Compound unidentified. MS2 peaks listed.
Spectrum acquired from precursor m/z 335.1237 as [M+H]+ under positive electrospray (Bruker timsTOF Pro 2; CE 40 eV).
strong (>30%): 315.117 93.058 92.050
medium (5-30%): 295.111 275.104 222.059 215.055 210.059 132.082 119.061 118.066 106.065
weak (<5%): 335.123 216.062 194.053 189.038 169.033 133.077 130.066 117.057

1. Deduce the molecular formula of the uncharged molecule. C15H13F3N6
2. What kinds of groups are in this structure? aniline nitrogen; pyridine; trifluoromethyl
3. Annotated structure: c1(C(F)(F)F)nnc2ccc(N(Cc3cccnc3)C3CC3)nn12
